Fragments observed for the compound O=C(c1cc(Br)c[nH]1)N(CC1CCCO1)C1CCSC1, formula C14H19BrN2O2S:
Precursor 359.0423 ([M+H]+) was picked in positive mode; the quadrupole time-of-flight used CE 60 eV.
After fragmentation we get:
m/z=85.010 height=11 | m/z=87.026 height=100 | m/z=92.934 height=3 | m/z=143.946 height=12 | m/z=171.939 height=14 | m/z=188.107 height=2 | m/z=188.114 height=2
Collision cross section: 174.4
